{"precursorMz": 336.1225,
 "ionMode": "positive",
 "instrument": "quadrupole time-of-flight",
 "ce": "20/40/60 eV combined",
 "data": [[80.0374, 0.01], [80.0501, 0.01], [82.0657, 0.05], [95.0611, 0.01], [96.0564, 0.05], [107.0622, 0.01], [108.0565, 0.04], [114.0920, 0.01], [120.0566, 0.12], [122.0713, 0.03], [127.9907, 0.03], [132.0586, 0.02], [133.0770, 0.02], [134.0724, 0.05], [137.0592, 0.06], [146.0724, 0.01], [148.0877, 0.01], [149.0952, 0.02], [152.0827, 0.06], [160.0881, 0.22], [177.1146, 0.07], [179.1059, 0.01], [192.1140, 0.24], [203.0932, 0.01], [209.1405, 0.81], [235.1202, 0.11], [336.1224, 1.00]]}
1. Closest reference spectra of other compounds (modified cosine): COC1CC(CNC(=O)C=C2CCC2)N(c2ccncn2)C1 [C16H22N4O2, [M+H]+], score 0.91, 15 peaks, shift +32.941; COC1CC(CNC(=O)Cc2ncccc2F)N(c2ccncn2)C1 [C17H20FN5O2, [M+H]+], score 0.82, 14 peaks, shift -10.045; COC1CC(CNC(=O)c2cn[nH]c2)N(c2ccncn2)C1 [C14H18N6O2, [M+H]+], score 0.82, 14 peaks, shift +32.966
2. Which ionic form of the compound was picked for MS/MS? [M+H]+
3. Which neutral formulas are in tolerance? C10H15F2N7O4 (-0.4 ppm), C15H18ClN5O2 (+1.0 ppm), C9H19F2N3O8 (+3.6 ppm), C9H23Cl2N5O4 (+7.5 ppm), C12H21F4NO3S (-7.8 ppm); 68 CHNOPSFCl formulas within 10 ppm
4. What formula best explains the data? C15H18ClN5O2
5. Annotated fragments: 235.1202 C11H15N4O2+, 209.1405 C10H17N4O+, 192.1140 C10H14N3O+
6. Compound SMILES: COC1CC(CNC(=O)c2cc(Cl)c[nH]2)N(c2ccncn2)C1
